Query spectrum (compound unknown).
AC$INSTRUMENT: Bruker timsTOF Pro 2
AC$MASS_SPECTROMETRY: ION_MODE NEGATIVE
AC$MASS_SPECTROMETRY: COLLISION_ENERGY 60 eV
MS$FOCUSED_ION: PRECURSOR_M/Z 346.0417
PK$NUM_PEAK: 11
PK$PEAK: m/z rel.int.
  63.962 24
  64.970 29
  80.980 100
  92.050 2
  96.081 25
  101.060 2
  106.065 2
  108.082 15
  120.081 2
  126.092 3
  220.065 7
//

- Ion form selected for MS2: [M-H]-
- Proposed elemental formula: C13H17NO6S2
- Structure, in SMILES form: OC(=O)c1csc(S(=O)(=O)N2CCOC3(CCOCC3)C2)c1
